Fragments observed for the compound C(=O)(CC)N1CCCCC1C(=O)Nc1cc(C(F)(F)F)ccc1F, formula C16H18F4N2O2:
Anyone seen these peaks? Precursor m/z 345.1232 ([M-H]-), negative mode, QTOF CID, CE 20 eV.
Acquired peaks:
325.118=100 "C16H16F3N2O2-"|345.123=21 "C16H17F4N2O2-"|289.096=7 "C16H12F3N2-"|269.090=6 "C16H11F2N2-"|175.025=5|176.032=5|305.110=3 "C16H15F2N2O2-"|186.017=2 "C8H3F3NO-".
